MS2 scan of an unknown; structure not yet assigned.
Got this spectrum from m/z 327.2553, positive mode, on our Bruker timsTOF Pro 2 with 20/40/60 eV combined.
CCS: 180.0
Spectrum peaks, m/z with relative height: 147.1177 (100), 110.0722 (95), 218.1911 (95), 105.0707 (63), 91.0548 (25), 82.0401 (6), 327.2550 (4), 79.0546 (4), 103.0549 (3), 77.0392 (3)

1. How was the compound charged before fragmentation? [M+H]+
2. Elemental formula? C20H30N4
3. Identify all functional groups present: secondary amine, benzene ring
4. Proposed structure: C(C)(C)C(NCc1ccc(CC(C)C)cc1)c1nnc2n1CCC2
